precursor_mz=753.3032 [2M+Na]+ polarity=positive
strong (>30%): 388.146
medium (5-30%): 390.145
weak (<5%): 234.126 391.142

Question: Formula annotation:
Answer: C21H23N3OS
Question: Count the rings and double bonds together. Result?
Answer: 12
Question: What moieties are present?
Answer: urea, benzene ring, thiazole
Question: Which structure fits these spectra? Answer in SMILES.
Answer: Cc1csc(CNC(=O)NCCC(c2ccccc2)c2ccccc2)n1
Question: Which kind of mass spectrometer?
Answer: Bruker timsTOF Pro 2
Question: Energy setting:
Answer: 40 eV
Question: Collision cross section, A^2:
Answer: 266.6
